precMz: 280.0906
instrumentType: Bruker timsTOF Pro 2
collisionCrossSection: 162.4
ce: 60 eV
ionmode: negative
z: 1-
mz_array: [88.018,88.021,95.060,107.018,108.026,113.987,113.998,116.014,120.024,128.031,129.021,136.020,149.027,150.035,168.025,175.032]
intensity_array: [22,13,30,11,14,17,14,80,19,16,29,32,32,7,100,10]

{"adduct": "[M-H]-", "formula": "C13H13F2N3O2", "rdbe": "8", "smiles": "CCn1cc(OCC(=O)Nc2ccc(F)cc2F)cn1"}
